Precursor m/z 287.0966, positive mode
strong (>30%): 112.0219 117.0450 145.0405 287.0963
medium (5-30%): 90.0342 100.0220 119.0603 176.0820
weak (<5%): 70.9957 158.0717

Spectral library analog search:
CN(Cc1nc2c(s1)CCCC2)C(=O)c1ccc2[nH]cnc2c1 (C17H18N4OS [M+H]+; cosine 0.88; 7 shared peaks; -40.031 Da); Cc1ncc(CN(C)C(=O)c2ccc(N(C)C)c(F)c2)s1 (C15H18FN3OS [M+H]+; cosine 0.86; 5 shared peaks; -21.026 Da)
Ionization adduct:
[M+H]+
Molecular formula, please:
C14H14N4OS
Which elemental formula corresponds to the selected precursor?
C14H15N4OS+
What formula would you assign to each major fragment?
176.0820 C9H10N3O+; 145.0405 C8H5N2O+; 119.0603 C7H7N2+; 117.0450 C7H5N2+; 112.0219 C5H6NS+; 100.0220 C4H6NS+
Ring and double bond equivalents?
10
Substructure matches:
amide, benzene ring, imidazole, thiazole
Tentative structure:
Cc1ncc(CN(C)C(=O)c2ccc3[nH]cnc3c2)s1
Putative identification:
N-methyl-N-[(2-methyl-1,3-thiazol-5-yl)methyl]-1H-1,3-benzodiazole-5-carboxamide
MS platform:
Bruker timsTOF Pro 2
Energy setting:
stepped 20/40/60 eV
CCS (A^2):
172.1
